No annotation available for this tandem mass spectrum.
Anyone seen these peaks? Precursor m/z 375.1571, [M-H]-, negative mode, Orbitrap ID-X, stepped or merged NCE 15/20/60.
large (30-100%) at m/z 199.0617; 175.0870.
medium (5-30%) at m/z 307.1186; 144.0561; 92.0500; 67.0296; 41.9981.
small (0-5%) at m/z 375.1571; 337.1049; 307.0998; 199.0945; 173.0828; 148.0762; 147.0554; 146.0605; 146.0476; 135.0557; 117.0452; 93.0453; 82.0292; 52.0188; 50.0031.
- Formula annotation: C20H20N6O2
- Compound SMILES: O=C(NCc1cccnc1-n1ccnc1)Nc1cccc(C(=O)NC2CC2)c1
